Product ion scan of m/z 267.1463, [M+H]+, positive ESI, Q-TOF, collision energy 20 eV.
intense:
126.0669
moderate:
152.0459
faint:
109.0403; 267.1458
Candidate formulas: C10H23N2O4P (-2.0 ppm), C12H18N4O3 (+4.3 ppm), C12H18F4N2 (-6.0 ppm), C12H26O2S2 (+6.0 ppm), C7H16F2N8O (-9.4 ppm); 12 CHNOPSFCl formulas within 10 ppm
Which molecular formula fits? C12H18N4O3
Give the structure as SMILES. C1CC(CNC(=O)Nc2ccnc(OC)n2)CCO1
Name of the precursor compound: 3-(2-methoxypyrimidin-4-yl)-1-[(oxan-4-yl)methyl]urea
